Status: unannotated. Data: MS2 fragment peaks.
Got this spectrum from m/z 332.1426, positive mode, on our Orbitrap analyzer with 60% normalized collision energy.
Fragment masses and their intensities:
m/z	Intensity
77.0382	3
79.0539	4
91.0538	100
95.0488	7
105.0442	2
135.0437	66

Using [M+H]+, the arithmetic 332.1426 - 1.0073 gives 331.1353 Da for M.
Elemental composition C17H21N3O2S (-0.4 ppm, RDBE 9), picked from 26 formulas within 5 ppm.
Fragment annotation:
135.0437 C8H7O2+, loss of C9H15N3S; methylenedioxybenzyl or methoxybenzoyl
95.0488 C6H7O+, loss of C11H15N3OS
91.0538 C7H7+, loss of C10H15N3O2S
79.0539 C6H7+, loss of C11H15N3O2S
77.0382 C6H5+, loss of C11H17N3O2S; phenyl
Hence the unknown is CCc1nnc(C2CCN(C(=O)c3ccccc3OC)CC2)s1, corresponding to C17H21N3O2S.
